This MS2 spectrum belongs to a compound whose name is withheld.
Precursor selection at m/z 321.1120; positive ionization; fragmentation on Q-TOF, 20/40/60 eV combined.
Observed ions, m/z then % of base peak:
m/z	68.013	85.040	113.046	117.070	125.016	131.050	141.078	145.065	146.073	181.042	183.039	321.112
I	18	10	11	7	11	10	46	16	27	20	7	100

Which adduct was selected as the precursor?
[M+H]+
Monoisotopic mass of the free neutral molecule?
320.1040
Proposed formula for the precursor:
C15H18ClN4O2+
Determine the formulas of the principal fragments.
181.042 C10H10ClO+, 145.065 C10H9O+, 141.078 C5H9N4O+, 113.046 C3H5N4O+, 68.013 C3H2NO+
What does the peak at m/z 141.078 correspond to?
C5H9N4O+
Going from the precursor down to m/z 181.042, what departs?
C5H8N4O
Which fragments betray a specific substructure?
125.016 = chlorobenzyl
What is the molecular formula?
C15H17ClN4O2
Unsaturation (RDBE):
9
Substructure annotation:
amide; benzene ring; aryl chloride
Connectivity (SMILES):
CCn1nncc1C(=O)NC1CCCOc2c(Cl)cccc21
Known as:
N-(9-chloro-2,3,4,5-tetrahydro-1-benzoxepin-5-yl)-1-ethyl-1H-1,2,3-triazole-5-carboxamide
